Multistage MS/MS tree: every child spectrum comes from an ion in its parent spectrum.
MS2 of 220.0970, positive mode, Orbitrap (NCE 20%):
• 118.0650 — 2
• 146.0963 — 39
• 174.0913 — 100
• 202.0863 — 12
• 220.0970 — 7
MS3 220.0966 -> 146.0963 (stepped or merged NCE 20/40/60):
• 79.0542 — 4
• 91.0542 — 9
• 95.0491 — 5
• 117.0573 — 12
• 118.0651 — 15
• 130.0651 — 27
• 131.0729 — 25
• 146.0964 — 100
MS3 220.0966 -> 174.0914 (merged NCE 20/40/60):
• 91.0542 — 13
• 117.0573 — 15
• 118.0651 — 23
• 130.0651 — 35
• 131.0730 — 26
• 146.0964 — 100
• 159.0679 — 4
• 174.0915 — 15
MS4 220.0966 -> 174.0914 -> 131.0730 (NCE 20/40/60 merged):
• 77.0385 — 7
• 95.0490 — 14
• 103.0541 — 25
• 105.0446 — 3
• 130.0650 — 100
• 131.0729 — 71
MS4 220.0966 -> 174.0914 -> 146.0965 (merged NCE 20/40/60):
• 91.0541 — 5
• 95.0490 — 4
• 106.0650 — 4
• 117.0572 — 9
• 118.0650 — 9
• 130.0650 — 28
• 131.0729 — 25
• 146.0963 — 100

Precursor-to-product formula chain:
C12H14NO3+ -(C2H2O3)-> C10H12N+
C12H14NO3+ -(CH2O2)-> C11H12NO+ -(C2H3O)-> C9H9N+
C12H14NO3+ -(CH2O2)-> C11H12NO+ -(CO)-> C10H12N+
Which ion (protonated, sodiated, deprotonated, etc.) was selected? [M+H]+. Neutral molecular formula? C12H13NO3. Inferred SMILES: O=C(O)CN1C(=O)CCCc2ccccc21.
